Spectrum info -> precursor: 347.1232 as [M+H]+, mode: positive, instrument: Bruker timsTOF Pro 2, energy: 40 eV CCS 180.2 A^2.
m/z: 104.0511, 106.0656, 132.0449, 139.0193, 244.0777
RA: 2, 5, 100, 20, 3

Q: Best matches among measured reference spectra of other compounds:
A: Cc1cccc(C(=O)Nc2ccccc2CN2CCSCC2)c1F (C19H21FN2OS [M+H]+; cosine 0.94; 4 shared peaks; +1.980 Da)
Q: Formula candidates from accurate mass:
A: C18H19FN2O2S (+2.3 ppm), C12H21F3N2O4S (-4.3 ppm), C8H14F4N8O3 (+9.9 ppm), C8H23ClN8OS2 (+10.0 ppm); 89 CHNOPSFCl formulas within 10 ppm
Q: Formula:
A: C18H19FN2O2S
Q: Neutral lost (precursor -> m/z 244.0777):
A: C4H9NS
Q: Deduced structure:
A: O=C(Nc1ccccc1CN1CCSCC1)c1ccc(O)cc1F
